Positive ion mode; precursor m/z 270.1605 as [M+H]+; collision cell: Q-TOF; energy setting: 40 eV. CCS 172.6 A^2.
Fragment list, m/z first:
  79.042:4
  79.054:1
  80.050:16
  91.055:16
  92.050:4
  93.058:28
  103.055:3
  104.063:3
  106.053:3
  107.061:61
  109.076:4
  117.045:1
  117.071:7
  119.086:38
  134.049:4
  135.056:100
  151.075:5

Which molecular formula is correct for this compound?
C16H19N3O
Canonical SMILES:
CCc1ccc(CNC(=O)NCc2ccncc2)cc1
